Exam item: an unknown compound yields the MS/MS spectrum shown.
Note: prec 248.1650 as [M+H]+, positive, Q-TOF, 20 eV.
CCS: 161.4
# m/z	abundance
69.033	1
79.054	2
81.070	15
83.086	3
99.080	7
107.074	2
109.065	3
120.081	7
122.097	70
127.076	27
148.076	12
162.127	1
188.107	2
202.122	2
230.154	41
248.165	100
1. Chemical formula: C15H21NO2
2. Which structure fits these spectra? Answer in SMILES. Cc1ccc(NC(=O)C2CCOC(C)C2)cc1C
